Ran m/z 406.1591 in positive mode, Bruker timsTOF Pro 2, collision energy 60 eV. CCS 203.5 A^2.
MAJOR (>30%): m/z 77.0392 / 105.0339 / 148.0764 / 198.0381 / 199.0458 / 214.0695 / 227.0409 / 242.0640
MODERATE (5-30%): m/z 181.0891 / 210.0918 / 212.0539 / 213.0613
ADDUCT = [M+H]+
FORMULA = C23H23N3O2S
SMILES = Cc1ccc(C)c(Sc2ncccc2C(=O)NCCNC(=O)c2ccccc2)c1
